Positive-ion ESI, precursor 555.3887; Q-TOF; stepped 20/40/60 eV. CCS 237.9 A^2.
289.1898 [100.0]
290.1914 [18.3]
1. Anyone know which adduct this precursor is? [2M+Na]+
2. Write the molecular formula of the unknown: C15H26N2O2
3. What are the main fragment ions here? 289.1898 C15H26N2NaO2+
